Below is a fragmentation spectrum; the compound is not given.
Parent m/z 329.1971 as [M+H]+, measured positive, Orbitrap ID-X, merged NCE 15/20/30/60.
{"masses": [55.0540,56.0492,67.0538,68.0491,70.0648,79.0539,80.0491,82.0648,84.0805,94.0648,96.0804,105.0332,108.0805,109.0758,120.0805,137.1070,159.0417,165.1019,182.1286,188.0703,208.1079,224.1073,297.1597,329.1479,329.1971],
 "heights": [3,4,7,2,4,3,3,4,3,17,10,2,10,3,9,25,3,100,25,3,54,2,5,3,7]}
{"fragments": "208.1079 C10H14N3O2+, 182.1286 C9H16N3O+, 165.1019 C9H13N2O+, 137.1070 C8H13N2+, 94.0648 C6H8N+", "formula": "C18H24N4O2", "groups": "aniline nitrogen, urea, benzene ring, piperidine", "name": "4-(5-AMINO-4-METHYL-1,2-OXAZOL-3-YL)-N-(2-PHENYLETHYL)PIPERIDINE-1-CARBOXAMIDE", "smiles": "Cc1c(C2CCN(C(=O)NCCc3ccccc3)CC2)noc1N"}
